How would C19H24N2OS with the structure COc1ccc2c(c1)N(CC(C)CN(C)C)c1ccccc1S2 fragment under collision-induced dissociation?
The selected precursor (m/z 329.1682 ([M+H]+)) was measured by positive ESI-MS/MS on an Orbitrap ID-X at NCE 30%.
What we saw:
58.0649,0.65(C3H8N+)  100.1118,1.00(C6H14N+)
242.0635,0.11(C14H12NOS+)  284.1106,0.04(C17H18NOS+)
329.1687,0.07(C19H25N2OS+)
